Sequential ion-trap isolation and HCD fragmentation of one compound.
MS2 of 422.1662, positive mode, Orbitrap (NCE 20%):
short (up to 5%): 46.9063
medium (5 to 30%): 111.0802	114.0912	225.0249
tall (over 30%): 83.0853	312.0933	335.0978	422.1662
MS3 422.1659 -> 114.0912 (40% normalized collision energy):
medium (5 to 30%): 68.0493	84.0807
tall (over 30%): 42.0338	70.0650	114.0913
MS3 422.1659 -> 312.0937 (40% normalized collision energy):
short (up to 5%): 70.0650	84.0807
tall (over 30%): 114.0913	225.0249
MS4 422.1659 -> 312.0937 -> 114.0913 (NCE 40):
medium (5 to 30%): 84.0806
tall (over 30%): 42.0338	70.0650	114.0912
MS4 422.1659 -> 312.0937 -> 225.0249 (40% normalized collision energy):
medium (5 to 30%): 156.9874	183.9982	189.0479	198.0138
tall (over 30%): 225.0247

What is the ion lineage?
C21H29ClN3O2S+ -(C15H17ClN2OS)-> C6H12NO+
C21H29ClN3O2S+ -(C7H10O)-> C14H19ClN3OS+ -(C8H7ClN2S)-> C6H12NO+
C21H29ClN3O2S+ -(C7H10O)-> C14H19ClN3OS+ -(C4H9NO)-> C10H10ClN2S+
Question: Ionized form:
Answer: [M+H]+
Question: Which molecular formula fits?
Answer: C21H28ClN3O2S
Question: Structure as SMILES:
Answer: Cc1c(Cl)ccc2sc(N(CCN3CCOCC3)C(=O)C3CCCCC3)nc12
